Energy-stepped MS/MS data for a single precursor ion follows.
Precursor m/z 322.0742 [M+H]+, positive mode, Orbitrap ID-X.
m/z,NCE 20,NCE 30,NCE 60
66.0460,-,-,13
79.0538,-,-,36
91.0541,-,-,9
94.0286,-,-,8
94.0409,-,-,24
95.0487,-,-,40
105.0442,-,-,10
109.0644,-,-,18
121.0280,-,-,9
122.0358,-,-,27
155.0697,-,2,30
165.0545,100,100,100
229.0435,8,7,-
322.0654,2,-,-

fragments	165.0545 C9H9O3+, 122.0358 C7H6O2+, 109.0644 C7H9O+, 95.0487 C6H7O+, 94.0409 C6H6O+, 79.0538 C6H7+
formula	C15H15NO5S
smiles	COC(=O)c1sccc1NC(=O)c1ccc(OC)c(OC)c1
